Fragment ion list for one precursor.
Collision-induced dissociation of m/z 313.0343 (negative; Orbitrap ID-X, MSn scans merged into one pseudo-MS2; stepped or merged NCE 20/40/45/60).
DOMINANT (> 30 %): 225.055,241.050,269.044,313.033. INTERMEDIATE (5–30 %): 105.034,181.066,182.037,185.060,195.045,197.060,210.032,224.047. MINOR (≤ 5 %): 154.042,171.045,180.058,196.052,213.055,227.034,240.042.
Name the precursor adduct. [M-H]-. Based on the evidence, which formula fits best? C16H10O7. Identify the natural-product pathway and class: Polyketides; Polycyclic aromatic polyketides. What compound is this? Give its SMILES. Cc1cc2c(c(O)c1C(=O)O)C(=O)c1c(O)cc(O)cc1C2=O. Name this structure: Endocrocin. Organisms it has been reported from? Cortinarius sanguineus, Cortinarius cinnabarinus and others.
